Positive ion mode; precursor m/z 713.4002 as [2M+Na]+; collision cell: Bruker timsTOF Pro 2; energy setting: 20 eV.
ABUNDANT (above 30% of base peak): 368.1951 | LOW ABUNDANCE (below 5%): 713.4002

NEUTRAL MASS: 345.2052
FORMULA: C19H27N3O3
FRAGMENTS: 368.1951 C19H27N3NaO3+
